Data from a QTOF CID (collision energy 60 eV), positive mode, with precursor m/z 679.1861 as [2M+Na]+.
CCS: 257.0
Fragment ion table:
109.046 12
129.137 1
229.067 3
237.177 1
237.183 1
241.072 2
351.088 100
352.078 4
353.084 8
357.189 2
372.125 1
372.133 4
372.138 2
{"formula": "C16H16N4O2S", "name": "1,6-dimethyl-4-{4H,5H,6H,7H-thieno[3,2-c]pyridine-5-carbonyl}-1H,2H,3H-pyrazolo[3,4-b]pyridin-3-one", "smiles": "Cc1cc(C(=O)N2CCc3sccc3C2)c2c(=O)[nH]n(C)c2n1"}
